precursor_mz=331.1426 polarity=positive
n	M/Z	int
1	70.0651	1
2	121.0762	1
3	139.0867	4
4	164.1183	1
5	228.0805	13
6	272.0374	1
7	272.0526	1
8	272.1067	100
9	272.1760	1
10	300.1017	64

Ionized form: [M+H]+. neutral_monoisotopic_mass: 330.1362. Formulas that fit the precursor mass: C14H23FN4S2 (+1.5 ppm), C11H24F2N4OS2 (-1.9 ppm), C16H19ClN6 (-2.0 ppm), C13H22N4O4S (-2.6 ppm), C10H24Cl2N6O2 (+4.7 ppm); 30 CHNOPSFCl formulas within 5 ppm. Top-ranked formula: C13H22N4O4S. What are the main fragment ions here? 300.1017 C12H18N3O4S+, 272.1067 C11H18N3O3S+, 228.0805 C9H14N3O2S+. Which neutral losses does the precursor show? CH5N (methylamine) to 300.1017. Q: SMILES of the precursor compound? CCOCCNS(=O)(=O)c1cccc(N(C)CC(=O)NC)n1. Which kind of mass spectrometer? Orbitrap ID-X. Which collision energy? NCE 15.
